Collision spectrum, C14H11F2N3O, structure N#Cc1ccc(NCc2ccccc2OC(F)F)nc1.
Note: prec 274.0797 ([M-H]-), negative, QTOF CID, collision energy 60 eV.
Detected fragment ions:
Ion at 91.031, int. 65; Ion at 93.035, int. 8; Ion at 118.041, int. 100
Ion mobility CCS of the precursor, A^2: 157.5
